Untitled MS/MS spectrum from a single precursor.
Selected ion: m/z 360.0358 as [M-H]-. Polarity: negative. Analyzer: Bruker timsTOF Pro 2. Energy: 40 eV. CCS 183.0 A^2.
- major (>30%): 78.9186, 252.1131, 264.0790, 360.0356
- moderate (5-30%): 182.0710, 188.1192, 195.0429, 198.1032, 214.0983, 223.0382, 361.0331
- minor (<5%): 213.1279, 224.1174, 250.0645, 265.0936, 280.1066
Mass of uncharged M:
361.0426
Precursor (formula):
C16H15BrN3O2-
Which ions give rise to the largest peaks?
264.0790 C15H10N3O2-, 252.1131 C15H14N3O-, 223.0382 C12H5N3O2-, 214.0983 C12H12N3O-, 198.1032 C12H12N3-, 188.1192 C11H14N3-, 182.0710 C11H8N3-, 78.9186 Br-
Assignment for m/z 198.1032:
C12H12N3-
Name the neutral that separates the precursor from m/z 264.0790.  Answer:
CH5Br
Do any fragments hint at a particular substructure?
78.9186 = bromide
Proposed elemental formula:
C16H16BrN3O2
Rings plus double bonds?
10
Functional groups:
amide; benzene ring; furan; imidazole; aryl bromide
What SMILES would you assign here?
CC(C)(C)c1nc2cc(NC(=O)c3ccc(Br)o3)ccc2[nH]1
